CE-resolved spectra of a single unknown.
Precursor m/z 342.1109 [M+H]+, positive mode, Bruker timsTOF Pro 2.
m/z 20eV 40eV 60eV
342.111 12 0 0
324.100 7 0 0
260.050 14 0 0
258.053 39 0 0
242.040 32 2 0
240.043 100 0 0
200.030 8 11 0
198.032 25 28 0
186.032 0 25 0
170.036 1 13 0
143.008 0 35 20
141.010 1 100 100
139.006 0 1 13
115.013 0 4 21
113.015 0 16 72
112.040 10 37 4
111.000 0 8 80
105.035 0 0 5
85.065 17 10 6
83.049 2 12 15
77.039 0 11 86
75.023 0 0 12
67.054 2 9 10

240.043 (C11H11ClNO3+) dominates at low energy and 141.010 (C7H6ClO+) at high energy.
Q: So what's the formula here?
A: C16H20ClNO5
Q: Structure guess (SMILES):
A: O=C(O)CCN(C(=O)COc1ccccc1Cl)C1CCOCC1
